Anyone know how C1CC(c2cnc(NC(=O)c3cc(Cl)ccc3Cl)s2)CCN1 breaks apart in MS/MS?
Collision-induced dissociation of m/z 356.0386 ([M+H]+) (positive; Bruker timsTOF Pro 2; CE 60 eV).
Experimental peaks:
```text
  172.9590|999
  144.9615|879
  108.9850|174 <C4HN2S+>
  108.0820|65
  91.0554|32
  82.0660|25 <C5H8N+>
  93.0584|24
```
Ion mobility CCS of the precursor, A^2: 195.6
